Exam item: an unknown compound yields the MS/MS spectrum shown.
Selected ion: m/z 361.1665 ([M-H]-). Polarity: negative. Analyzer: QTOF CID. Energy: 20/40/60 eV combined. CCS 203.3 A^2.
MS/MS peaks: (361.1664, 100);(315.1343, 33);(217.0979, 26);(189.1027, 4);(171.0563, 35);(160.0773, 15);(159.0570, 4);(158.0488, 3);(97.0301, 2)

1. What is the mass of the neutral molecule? 362.1743
2. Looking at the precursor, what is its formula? C21H21N4O2-
3. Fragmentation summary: 189.1027 C11H13N2O-, 171.0563 C10H7N2O-, 160.0773 C10H10NO-, 159.0570 C9H7N2O-, 158.0488 C9H6N2O-
4. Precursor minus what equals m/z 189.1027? C10H8N2O
5. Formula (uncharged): C21H22N4O2
6. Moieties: amide; tertiary amine; benzene ring; piperazine; pyrimidine
7. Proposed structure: c1cccc2c(=O)[nH]c(CCN3CCN(C(=O)c4ccccc4)CC3)nc12
8. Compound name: 2-[2-(4-benzoylpiperazin-1-yl)ethyl]-3,4-dihydroquinazolin-4-one
